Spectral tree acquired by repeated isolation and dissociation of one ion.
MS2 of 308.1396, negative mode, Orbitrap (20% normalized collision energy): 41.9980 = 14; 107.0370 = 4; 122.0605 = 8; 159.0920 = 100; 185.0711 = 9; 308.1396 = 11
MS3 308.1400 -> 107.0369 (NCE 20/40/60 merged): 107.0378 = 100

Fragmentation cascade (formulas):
C18H18N3O2- -(C12H13N2O)-> C6H5NO-
{"adduct": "[M-H]-", "formula": "C18H19N3O2", "class": "Benzene and substituted derivatives", "name": "1-[2-(1H-indol-3-yl)ethyl]-3-(2-methoxyphenyl)urea", "smiles": "COc1ccccc1NC(=O)NCCc1c[nH]c2ccccc12"}
